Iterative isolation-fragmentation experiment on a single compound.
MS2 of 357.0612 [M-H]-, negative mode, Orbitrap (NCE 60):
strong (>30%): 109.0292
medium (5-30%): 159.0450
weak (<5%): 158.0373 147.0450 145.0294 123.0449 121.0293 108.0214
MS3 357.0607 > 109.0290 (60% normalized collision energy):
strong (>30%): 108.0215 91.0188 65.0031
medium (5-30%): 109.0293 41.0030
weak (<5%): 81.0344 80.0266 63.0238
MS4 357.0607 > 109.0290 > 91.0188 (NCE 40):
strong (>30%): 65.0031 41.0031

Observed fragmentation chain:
C18H13O8- -(C12H8O6)-> C6H5O2- -(H2O)-> C6H3O-
Formula: C18H14O8
Class: Phenylpropanoids and polyketides / Stilbenes
Smiles: OC(=O)C=Cc1ccc(O)c(O)c1C(=Cc1ccc(O)c(O)c1)C(=O)O
